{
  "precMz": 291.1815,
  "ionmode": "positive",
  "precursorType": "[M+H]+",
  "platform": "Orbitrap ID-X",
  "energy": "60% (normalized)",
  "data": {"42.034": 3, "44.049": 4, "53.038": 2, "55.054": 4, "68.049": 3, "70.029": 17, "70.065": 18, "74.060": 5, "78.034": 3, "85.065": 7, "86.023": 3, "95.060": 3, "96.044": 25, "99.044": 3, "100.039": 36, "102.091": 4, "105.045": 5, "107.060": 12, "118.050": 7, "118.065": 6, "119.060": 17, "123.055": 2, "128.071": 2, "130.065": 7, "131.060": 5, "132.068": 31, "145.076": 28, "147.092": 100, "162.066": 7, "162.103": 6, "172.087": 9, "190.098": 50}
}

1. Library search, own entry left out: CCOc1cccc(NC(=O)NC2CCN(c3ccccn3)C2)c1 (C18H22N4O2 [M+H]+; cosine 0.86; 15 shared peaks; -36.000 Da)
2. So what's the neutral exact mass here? 290.1743
3. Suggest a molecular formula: C15H22N4O2
4. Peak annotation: 190.098 C10H12N3O+; 147.092 C9H11N2+; 145.076 C9H9N2+; 132.068 C8H8N2+; 100.039 C4H6NO2+
5. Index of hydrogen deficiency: 7
6. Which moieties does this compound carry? methoxy, urea, pyridine, pyrrolidine
7. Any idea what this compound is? (3S)-3-methoxy-N-[1-(pyridin-2-yl)pyrrolidin-3-yl]pyrrolidine-1-carboxamide
8. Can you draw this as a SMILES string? COC1CCN(C(=O)NC2CCN(c3ccccn3)C2)C1
